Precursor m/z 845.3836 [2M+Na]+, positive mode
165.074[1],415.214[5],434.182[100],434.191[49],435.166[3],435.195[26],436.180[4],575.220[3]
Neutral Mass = 411.1958
Formula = C23H26FN3O3
Instrument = Bruker timsTOF Pro 2
Collision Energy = 40 eV
Ccs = 277.1
